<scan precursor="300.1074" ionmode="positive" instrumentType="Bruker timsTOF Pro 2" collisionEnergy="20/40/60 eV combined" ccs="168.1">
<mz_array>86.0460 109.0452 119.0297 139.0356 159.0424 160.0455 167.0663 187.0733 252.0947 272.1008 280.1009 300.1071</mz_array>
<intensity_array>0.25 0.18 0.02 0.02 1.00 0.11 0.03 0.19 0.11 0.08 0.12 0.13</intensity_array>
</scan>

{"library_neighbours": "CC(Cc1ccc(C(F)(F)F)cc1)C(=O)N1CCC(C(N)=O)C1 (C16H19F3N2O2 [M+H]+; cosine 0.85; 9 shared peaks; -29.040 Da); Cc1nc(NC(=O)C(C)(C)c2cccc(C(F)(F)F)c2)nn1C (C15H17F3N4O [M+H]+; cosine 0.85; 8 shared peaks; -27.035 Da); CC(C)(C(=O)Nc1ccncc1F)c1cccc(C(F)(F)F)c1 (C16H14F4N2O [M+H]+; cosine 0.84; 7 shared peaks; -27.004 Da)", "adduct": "[M+H]+", "neutral_mass": "299.0994", "formula": "C12H12F3N5O", "fragments": "187.0733 C10H10F3+, 159.0424 C8H6F3+, 86.0460 CH4N5+", "smiles": "CCC(C(=O)Nc1nnn[nH]1)c1cccc(C(F)(F)F)c1"}
